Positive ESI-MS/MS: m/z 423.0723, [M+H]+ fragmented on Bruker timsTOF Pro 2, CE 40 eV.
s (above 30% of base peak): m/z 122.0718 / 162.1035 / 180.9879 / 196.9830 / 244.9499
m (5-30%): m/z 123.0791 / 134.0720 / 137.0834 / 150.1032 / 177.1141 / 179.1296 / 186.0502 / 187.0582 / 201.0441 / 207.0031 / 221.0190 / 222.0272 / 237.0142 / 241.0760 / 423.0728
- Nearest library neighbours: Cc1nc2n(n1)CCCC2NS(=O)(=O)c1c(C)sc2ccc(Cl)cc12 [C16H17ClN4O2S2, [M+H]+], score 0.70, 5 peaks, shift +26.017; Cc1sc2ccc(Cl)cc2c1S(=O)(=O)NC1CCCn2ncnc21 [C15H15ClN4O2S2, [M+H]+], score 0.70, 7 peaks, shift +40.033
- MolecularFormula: C18H19ClN4O2S2
- Inferred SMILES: Cc1sc2ccc(Cl)cc2c1S(=O)(=O)NCc1nnc(C2CC2)n1C1CC1
